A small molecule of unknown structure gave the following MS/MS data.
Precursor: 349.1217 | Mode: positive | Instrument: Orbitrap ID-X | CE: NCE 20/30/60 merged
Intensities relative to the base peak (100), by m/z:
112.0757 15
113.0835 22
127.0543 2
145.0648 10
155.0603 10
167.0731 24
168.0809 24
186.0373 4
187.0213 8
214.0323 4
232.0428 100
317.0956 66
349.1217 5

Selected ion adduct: [M+H]+
Annotated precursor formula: C17H21N2O4S+
Formula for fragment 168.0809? C12H10N+
Which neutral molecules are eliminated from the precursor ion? CH4O (methanol) to 317.0956
Candidate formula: C17H20N2O4S
Identify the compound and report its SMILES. COCCCNC(=O)C(C)N1c2cccc3cccc(c23)S1(=O)=O
